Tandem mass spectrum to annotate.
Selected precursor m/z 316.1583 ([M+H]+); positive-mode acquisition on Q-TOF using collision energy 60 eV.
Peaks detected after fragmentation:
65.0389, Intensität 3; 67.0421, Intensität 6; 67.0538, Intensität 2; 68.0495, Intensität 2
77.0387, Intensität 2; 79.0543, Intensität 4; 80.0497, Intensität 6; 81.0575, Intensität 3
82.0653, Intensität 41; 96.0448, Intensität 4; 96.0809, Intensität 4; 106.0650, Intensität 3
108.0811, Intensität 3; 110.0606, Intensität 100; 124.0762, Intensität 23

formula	C15H25NO4S
smiles	CCc1noc(C)c1CS(=O)(=O)CC1(O)CCC(C)CC1
